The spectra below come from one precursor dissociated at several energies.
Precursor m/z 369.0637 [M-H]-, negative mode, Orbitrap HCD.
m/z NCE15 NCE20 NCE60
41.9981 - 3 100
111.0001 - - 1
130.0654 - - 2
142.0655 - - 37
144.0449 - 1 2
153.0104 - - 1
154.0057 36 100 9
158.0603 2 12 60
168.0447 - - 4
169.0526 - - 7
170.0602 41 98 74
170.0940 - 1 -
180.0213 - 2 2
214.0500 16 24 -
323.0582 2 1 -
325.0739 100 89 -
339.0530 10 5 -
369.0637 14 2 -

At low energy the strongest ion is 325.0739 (C18H14ClN2O2-), but at high energy 41.9981 (CNO-) outgrows it.
Question: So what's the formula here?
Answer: C19H15ClN2O4
Question: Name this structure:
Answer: rebamipide
Question: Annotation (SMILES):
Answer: O=C(NC(Cc1cc(=O)[nH]c2ccccc12)C(=O)O)c1ccc(Cl)cc1
